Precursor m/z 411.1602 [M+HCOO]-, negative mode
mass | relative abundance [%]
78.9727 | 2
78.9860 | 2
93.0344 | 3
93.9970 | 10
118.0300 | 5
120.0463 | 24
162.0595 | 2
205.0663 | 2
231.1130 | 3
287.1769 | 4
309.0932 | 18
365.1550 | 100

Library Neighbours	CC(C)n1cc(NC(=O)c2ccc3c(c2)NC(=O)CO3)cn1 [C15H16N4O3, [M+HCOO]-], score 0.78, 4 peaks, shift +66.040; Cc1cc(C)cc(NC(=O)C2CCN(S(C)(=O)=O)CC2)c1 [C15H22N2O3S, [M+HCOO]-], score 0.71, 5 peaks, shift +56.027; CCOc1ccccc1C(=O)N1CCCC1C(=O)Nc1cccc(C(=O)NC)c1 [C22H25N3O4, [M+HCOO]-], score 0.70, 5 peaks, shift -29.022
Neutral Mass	366.1613
Formula	C18H26N2O4S
Fragments	365.1550 C18H25N2O4S-; 309.0932 C14H17N2O4S-; 120.0463 C7H6NO-
Groups	amide, sulfonamide, benzene ring, piperidine
Smiles	CC1(C)CC(NC(=O)C2CCN(S(C)(=O)=O)CC2)c2ccccc2O1
Instrument	Bruker timsTOF Pro 2
Collision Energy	stepped 20/40/60 eV
Ccs	202.1
